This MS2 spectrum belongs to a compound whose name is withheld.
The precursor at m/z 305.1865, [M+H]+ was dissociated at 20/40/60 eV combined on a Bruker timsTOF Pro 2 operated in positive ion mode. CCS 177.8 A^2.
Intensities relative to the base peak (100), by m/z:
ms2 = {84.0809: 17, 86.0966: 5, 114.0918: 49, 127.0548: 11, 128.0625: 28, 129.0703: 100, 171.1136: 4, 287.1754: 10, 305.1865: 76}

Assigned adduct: [M+H]+. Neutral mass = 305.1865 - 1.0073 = 304.1792 Da.
Filtering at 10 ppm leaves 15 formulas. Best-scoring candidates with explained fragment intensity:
C17H24N2O3 +1.7 ppm, 96%
C11H25N6O2P +5.1 ppm, 38%
C15H21FN6 -6.4 ppm, 72%
C10H21FN8O2 +6.8 ppm, 51%
Peak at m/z 171.1136: consistent with C8H15N2O2+ from C17H24N2O3, impossible for C15H21FN6.
Final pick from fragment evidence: C17H24N2O3, at +1.7 ppm, RDBE 7.
Main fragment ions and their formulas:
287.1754 C17H23N2O2+, loss of water (H2O)
129.0703 C10H9+, loss of C7H16N2O3
128.0625 C10H8+, loss of C7H17N2O3
127.0548 C10H7+, loss of C7H18N2O3
114.0918 C6H12NO+, loss of C11H13NO2
86.0966 C5H12N+, loss of C12H13NO3
84.0809 C5H10N+, loss of C12H15NO3
Proposed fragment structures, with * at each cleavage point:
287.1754 *C1(CNC(=O)C2CN(CC)CCO2)Cc2ccccc2C1
129.0703 *CC1(*)Cc2ccccc2C1
128.0625 *CC1(*)Cc2ccccc2C1
127.0548 *CC1(*)Cc2ccccc2C1
Assigned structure CCN1CCOC(C(=O)NCC2(O)Cc3ccccc3C2)C1; molecular formula C17H24N2O3.
